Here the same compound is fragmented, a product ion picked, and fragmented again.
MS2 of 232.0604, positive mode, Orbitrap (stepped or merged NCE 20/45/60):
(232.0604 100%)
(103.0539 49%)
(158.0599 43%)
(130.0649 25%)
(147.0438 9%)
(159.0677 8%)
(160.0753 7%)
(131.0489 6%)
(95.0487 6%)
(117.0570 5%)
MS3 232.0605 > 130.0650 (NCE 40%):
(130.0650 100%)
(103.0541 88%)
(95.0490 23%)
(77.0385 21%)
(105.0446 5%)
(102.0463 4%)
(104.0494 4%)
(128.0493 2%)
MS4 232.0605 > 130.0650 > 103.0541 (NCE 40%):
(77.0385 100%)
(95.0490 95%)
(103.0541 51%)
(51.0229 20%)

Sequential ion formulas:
C12H10NO4+ -(C3H2O4)-> C9H8N+ -(CHN)-> C8H7+
{"adduct": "[M+H]+", "formula": "C12H9NO4", "smiles": "C(=O)(O)c1cc(-c2ccc3c(c2)CCO3)on1"}
